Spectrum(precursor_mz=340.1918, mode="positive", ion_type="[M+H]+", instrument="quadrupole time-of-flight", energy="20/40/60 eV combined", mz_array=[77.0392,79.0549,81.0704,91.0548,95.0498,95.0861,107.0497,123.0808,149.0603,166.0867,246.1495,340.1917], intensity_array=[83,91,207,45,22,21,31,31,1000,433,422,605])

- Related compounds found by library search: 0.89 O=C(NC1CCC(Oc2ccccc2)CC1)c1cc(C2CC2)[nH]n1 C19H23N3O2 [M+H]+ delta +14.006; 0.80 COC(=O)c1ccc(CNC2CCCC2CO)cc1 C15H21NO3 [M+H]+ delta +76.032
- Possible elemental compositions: C15H31Cl2N3O (+0.3 ppm), C16H28F3NOS (+0.5 ppm), C11H26FN7O2S (-2.2 ppm), C21H25NO3 (+3.2 ppm), C13H29N3O5S (+5.1 ppm); 30 CHNOPSFCl formulas within 10 ppm
- Determine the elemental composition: C21H25NO3
- Annotate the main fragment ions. 246.1495 C15H20NO2+; 166.0867 C9H12NO2+; 149.0603 C9H9O2+; 107.0497 C7H7O+; 91.0548 C7H7+; 81.0704 C6H9+; 79.0549 C6H7+; 77.0392 C6H5+
- Any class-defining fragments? 77.0392 = phenyl
- Substructures: amide, benzene ring, furan
- 2D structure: O=C(NC1CCC(Oc2ccccc2)CC1)c1occ2c1CCCC2
